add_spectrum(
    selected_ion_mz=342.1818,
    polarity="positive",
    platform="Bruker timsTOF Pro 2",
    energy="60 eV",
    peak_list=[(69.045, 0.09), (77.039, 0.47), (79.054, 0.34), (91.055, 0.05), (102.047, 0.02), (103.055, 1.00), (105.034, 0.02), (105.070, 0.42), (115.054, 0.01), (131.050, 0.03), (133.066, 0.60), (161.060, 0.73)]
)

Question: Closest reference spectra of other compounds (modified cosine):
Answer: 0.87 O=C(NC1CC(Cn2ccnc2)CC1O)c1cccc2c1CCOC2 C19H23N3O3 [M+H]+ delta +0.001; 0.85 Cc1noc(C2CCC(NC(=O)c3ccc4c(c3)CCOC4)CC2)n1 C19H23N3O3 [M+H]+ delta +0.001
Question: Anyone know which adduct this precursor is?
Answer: [M+H]+
Question: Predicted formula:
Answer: C19H23N3O3
Question: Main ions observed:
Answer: 161.060 C10H9O2+, 133.066 C9H9O+, 103.055 C8H7+
Question: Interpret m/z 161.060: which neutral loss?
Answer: C9H15N3O
Question: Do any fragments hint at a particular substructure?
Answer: 105.034 = benzoyl; 91.055 = benzyl/tropylium; 77.039 = phenyl
Question: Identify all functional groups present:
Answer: amide; alcohol; benzene ring; pyrazole
Question: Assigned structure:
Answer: O=C(NC1CC(Cn2cccn2)CC1O)c1cccc2c1COCC2
